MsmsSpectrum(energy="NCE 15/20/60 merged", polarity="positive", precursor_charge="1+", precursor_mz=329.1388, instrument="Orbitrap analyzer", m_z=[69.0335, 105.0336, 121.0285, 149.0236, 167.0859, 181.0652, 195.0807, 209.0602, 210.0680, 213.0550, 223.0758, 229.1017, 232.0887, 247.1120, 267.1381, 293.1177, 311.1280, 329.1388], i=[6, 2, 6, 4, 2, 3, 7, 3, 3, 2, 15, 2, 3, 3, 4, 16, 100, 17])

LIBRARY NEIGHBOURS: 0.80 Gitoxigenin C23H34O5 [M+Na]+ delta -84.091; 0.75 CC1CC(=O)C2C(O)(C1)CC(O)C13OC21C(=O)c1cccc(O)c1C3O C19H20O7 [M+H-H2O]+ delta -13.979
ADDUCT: [M+H]+
FORMULA: C19H20O5
NAME: Panglimycin C
SMILES: CC1CC(=O)C2=C(CCC3(O)C2C(=O)c2cccc(O)c2C3O)C1
